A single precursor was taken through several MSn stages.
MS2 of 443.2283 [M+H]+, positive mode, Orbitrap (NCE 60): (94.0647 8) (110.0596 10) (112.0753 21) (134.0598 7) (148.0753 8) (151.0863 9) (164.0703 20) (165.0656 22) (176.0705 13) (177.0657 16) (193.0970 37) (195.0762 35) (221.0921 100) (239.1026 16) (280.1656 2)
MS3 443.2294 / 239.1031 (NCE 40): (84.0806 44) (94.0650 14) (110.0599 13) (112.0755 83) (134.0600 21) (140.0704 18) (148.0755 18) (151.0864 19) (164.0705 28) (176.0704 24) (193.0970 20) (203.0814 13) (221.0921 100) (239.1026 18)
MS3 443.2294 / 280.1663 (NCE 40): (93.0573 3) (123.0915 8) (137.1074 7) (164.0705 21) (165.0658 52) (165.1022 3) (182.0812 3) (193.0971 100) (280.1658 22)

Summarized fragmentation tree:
C23H31N4O5+, minus C9H9NO2 gives C14H22N3O3+
Q: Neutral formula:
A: C23H30N4O5
Q: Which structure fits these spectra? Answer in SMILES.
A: COc1ccc(NC(=O)N2CCC(c3nc(C(=O)N4CCOCC4)c(C)o3)CC2)c(C)c1
Q: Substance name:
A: N-(4-METHOXY-2-METHYLPHENYL)-4-[5-METHYL-4-(MORPHOLINE-4-CARBONYL)-1,3-OXAZOL-2-YL]PIPERIDINE-1-CARBOXAMIDE
